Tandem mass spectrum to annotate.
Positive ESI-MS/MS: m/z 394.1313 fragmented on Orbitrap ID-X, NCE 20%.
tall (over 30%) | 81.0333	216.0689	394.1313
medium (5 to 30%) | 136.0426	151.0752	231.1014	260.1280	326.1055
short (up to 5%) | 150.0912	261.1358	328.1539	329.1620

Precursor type [M+H]+; M(neutral) = 394.1313 - 1.0073 = 393.1240 Da.
At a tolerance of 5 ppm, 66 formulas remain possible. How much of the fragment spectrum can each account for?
C11H18F2N9O3P +0.5 ppm, 97%
C13H24N5O5PS +1.1 ppm, 99%
C19H23NO6S -1.5 ppm, 100%
C17H17F2N5O4 -2.1 ppm, 97%
Formula C19H23NO6S matches the most product ion signal (-1.5 ppm, 9 rings plus double bonds).
Annotated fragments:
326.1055 C15H20NO5S+, loss of C4H4O
216.0689 C9H14NO3S+, loss of C10H10O3
151.0752 C9H11O2+, loss of C10H13NO4S
136.0426 C4H10NO2S+, loss of C15H14O4
81.0333 C5H5O+, loss of C14H19NO5S
So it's COc1ccc(CC(=O)N2CCC(S(=O)(=O)Cc3ccco3)C2)cc1OC, which fits C19H23NO6S.
